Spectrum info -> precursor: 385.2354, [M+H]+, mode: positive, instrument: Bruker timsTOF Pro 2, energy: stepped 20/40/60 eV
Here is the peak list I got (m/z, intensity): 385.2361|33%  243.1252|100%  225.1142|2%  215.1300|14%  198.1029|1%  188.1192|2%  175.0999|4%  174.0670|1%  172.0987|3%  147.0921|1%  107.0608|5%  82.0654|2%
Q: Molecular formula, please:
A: C20H28N6O2
Q: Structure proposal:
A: Cc1cc(C)nc(-n2cc(C(=O)N3CCC(CC(N)=O)CC3)c(C(C)C)n2)n1
